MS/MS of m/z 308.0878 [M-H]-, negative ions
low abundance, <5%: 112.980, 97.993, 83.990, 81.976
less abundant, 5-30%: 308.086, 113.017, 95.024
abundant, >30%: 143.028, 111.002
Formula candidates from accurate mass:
C14H16FN3O2S (+1.1 ppm), C12H18F2NO4P (+3.0 ppm), C9H16F5N3OS (+5.3 ppm), C6H15ClF3N7O2 (+7.4 ppm), C11H18Cl2FN5 (+8.9 ppm); 47 CHNOPSFCl formulas within 10 ppm
Formula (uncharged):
C14H16FN3O2S
Fragmentation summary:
143.028 C5H7N2OS-; 113.017 C4H5N2S-; 111.002 C4H3N2S-
Substructures:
methoxy; urea; benzene ring; thiazole; aryl fluoride
Putative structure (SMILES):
COCc1csc(NC(=O)NCCc2ccccc2F)n1
Which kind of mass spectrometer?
Bruker timsTOF Pro 2
CE:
stepped 20/40/60 eV
Collision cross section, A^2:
174.8
